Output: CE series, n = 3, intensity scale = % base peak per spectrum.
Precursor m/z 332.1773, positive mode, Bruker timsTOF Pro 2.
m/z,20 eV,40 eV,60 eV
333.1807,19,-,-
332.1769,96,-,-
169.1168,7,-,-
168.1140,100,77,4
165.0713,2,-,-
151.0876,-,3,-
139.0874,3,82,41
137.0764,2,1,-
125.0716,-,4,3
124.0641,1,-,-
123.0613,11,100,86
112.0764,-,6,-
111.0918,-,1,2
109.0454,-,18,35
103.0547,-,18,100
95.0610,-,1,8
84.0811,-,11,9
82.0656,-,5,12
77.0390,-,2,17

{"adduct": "[M+H]+", "formula": "C18H22FN3O2", "smiles": "Cc1noc(C2CCCN(C(=O)CC(C)c3cccc(F)c3)C2)n1"}
